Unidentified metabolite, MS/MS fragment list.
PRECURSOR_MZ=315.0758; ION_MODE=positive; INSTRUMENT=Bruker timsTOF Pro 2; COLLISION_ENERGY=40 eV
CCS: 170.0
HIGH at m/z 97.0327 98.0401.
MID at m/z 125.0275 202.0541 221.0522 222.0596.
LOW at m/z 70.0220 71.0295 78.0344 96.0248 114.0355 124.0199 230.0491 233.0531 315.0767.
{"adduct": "[M+H]+", "formula": "C14H10F4N2O2", "smiles": "O=C(Nc1ccc(F)cc1OCC(F)F)c1ccncc1F"}
